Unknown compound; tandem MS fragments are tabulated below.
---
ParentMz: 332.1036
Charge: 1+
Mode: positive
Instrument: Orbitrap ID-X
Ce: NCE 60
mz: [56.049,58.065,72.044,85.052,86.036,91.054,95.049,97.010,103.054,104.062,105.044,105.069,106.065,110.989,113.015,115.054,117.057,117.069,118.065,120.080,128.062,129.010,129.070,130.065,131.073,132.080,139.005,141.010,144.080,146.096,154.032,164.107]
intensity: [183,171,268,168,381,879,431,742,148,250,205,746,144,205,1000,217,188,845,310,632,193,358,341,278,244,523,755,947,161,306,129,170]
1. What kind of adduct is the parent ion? [M+H]+
2. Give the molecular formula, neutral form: C18H18ClNO3
3. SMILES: O=C(COc1ccc(Cl)cc1)N1CCOC(c2ccccc2)C1
